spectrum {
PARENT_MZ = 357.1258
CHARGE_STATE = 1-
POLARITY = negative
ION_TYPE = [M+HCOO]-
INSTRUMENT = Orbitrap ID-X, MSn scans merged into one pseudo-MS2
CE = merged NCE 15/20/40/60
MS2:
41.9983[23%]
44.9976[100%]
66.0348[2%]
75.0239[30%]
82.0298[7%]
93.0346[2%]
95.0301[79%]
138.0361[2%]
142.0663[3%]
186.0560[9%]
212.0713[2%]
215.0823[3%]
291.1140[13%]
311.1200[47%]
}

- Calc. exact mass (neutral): 312.1274
- Looking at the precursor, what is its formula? C19H18FN2O4-
- Formula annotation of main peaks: 311.1200 C18H16FN2O2-, 291.1140 C18H15N2O2-, 186.0560 C11H8NO2-, 95.0301 C6H4F-, 82.0298 C4H4NO-, 75.0239 C6H3-, 41.9983 CNO-
- Which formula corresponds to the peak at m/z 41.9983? CNO-
- Mass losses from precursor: CH2O2 (formic acid from the adduct) to 311.1200
- Which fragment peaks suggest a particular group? 41.9983 = cyanate
- Elemental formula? C18H17FN2O2
- Equivalents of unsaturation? 11
- Can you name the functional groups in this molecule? amide; lactam; benzene ring; aryl fluoride
- Structure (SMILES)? O=C(NCC1CC(=O)N(c2ccccc2)C1)c1ccccc1F
